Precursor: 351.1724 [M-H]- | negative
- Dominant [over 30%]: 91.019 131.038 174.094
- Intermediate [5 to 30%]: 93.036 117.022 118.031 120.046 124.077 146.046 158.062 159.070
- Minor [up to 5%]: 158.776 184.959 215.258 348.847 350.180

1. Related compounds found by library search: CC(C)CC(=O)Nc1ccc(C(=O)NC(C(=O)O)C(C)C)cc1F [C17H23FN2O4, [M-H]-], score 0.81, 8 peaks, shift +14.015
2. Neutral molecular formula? C18H25FN2O4
3. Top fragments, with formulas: 158.062 C10H8NO-; 131.038 C8H5NO-; 117.022 C7H3NO-
4. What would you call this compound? (2R)-2-{[3-fluoro-4-(3-methylbutanamido)phenyl]formamido}-4-methylpentanoic acid
5. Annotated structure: CC(C)CC(=O)Nc1ccc(C(=O)NC(CC(C)C)C(=O)O)cc1F
6. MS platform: Bruker timsTOF Pro 2
7. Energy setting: 60 eV
8. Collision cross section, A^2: 209.3
